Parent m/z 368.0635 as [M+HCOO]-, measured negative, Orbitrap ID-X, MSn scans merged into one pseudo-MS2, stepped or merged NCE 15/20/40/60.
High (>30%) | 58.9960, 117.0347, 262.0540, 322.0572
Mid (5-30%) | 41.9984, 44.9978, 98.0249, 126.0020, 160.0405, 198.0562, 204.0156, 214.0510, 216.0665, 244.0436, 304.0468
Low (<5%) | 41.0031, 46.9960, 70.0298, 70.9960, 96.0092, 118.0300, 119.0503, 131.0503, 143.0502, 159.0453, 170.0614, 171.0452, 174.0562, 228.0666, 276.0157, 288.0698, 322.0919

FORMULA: C15H17NO3S2
PRECURSOR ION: C16H18NO5S2-
NEUTRAL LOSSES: CH2O2 (formic acid from the adduct) to 322.0572
GROUPS: amide, alcohol, thioether, benzene ring, furan
SMILES: O=C(NCC1(O)CSCCSC1)c1cc2ccccc2o1
